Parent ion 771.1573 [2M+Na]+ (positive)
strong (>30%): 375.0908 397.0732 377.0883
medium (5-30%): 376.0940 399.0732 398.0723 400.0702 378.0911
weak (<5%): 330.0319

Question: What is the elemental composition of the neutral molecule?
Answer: C19H16ClFN2O3
Question: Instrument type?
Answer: Bruker timsTOF Pro 2
Question: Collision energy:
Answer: 40 eV
Question: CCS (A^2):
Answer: 262.2
